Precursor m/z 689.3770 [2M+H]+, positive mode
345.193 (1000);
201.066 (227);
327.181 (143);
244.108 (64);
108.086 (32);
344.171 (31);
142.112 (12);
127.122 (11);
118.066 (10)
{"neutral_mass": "344.1848", "formula": "C18H24N4O3", "smiles": "C1CN(C(=O)c2cccc(-n3c(C)c[nH]c3=O)c2)CCN1CC(C)O", "instrument": "Bruker timsTOF Pro 2", "collision_energy": "stepped 20/40/60 eV", "ccs": "264.8"}
